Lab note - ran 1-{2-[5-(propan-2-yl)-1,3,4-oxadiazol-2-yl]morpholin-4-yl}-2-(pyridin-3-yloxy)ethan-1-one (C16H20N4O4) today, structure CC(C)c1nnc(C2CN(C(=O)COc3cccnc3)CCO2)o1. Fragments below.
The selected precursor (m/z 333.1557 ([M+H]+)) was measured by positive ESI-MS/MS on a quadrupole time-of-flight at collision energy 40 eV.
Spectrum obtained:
78.0338;0.06 84.0445;0.07 86.0602;0.07 98.0603;1.00 108.0447;0.07 127.0634;0.05 136.0395;0.05 139.0872;0.16 169.0614;0.05 210.1237;0.09
221.0922;0.04 238.1192;0.80
Ion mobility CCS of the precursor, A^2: 171.2
